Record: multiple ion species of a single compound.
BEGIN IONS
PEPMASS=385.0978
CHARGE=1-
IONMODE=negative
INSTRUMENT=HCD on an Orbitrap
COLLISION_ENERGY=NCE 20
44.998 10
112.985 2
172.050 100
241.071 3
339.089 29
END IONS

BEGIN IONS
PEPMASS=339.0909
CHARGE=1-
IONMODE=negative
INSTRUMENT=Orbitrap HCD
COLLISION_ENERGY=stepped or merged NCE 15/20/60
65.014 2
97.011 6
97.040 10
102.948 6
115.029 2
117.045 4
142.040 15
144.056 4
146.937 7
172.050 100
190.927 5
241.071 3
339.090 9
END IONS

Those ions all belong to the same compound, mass 340.0996 from 385.0978 as [M+HCOO]-, 340.0982 from 339.0909 as [M-H]-.
Formula	C17H16N4O2S
Fragments	from the [M-H]- precursor, 172.050 C9H6N3O-, 144.056 C8H6N3-, 142.040 C8H4N3-, 117.045 C7H5N2-, 97.011 C5H5S-
Smiles	Cc1csc(C(=O)NCCn2ccn3nc(-c4ccco4)cc23)c1
